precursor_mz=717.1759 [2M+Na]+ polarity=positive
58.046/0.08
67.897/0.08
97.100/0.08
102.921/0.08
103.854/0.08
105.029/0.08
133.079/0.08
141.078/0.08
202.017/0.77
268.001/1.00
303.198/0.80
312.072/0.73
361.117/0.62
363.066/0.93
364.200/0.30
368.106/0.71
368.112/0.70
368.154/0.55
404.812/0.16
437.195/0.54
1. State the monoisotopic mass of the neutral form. 347.0940
2. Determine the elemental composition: C16H17N3O4S
3. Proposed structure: CNS(=O)(=O)c1cc(-c2nc(Cc3ccccc3C)no2)c(C)o1
4. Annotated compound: N,5-dimethyl-4-{3-[(2-methylphenyl)methyl]-1,2,4-oxadiazol-5-yl}furan-2-sulfonamide
5. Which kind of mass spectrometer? Bruker timsTOF Pro 2
6. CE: 60 eV
7. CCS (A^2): 249.7
